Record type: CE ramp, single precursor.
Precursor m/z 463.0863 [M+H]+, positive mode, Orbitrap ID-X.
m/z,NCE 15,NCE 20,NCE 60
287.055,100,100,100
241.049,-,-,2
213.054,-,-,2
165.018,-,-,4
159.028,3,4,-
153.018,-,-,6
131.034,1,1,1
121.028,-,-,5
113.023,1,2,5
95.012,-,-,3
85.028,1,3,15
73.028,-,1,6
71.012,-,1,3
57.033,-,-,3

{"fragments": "287.055 C15H11O6+, 85.028 C4H5O2+", "formula": "C21H18O12", "class": "Flavonoids", "smiles": "O=C(O)C1OC(Oc2c(-c3ccc(O)cc3)oc3cc(O)cc(O)c3c2=O)C(O)C(O)C1O", "name": "Kaempferol 3-O-glucuronide"}
